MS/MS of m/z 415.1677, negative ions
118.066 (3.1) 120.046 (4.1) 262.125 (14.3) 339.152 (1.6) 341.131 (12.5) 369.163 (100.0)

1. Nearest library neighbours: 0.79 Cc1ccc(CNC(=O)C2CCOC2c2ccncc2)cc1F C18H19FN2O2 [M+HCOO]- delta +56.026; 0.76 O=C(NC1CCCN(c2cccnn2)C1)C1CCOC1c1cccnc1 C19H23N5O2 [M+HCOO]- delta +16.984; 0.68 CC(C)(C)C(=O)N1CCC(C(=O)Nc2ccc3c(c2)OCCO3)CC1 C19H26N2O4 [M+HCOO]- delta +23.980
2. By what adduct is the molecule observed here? [M+HCOO]-
3. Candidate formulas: C21H23FN2O3 (+0.6 ppm), C14H31N2O5PS (+1.0 ppm), C17H29ClF2O4 (-7.4 ppm); 74 CHNOPSFCl formulas within 10 ppm
4. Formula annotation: C21H23FN2O3
5. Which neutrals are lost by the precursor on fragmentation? CH2O2 (formic acid from the adduct) to 369.163
6. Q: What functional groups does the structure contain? amide; benzene ring; pyridine; aryl fluoride
7. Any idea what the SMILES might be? O=C(NC1CCOC(c2ccc(F)cc2)C1)C1CCOC1c1cccnc1
8. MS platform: Bruker timsTOF Pro 2
9. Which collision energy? 20/40/60 eV combined
10. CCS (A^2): 197.7
